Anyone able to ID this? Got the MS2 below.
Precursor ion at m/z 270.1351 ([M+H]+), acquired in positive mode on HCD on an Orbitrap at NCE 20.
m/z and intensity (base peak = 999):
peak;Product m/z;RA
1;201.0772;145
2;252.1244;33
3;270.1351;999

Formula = C14H15N5O
Smiles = Cc1nc(NC(=O)C(C)(C)C#N)nn1-c1ccccc1
